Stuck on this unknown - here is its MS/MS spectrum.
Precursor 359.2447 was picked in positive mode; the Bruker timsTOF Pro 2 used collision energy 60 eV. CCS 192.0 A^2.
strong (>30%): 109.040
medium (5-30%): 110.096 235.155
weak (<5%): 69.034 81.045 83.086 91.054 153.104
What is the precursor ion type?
[M+H]+
Which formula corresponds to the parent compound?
C20H30N4O2
Give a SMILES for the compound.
Cn1nccc1C(=O)N1CC2CCCC(C1)N2C(=O)C1CC1C(C)(C)C
